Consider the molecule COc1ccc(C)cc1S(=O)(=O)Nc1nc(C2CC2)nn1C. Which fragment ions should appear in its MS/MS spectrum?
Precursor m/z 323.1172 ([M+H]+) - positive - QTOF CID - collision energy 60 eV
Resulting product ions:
masses <- c(68.050, 77.039, 91.055, 95.061, 123.067, 137.083)
heights <- c(23.6, 30.6, 94.5, 10.9, 18.9, 100.0)
annotation <- c(NA, "C6H5+", "C7H7+", NA, "C5H7N4+", "C6H9N4+")
CCS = 173.5
